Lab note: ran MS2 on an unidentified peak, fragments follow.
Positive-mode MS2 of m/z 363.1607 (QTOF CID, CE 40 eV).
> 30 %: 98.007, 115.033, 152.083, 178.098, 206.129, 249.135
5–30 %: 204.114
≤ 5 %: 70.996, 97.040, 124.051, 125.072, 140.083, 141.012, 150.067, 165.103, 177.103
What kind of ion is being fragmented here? [M+H]+. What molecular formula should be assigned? C16H22N6O2S. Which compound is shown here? 1-[1-(4-ethyl-3-oxo-3,4-dihydropyrazin-2-yl)piperidin-4-yl]-3-[(1,3-thiazol-4-yl)methyl]urea. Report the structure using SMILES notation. CCn1ccnc(N2CCC(NC(=O)NCc3cscn3)CC2)c1=O.
